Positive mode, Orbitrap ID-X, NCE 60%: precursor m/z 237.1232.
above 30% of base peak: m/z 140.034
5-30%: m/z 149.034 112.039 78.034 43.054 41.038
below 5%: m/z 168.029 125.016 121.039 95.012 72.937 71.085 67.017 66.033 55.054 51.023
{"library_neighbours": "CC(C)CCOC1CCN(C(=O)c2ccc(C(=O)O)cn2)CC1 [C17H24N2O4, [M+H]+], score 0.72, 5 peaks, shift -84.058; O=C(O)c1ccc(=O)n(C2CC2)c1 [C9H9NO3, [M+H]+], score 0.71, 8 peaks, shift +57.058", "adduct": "[M+H]+", "neutral_mass": "236.1161", "formula": "C12H16N2O3", "precursor_ion": "C12H17N2O3+", "rdbe": "6", "smiles": "CC(C)(C)CNC(=O)c1ccc(C(=O)O)cn1"}
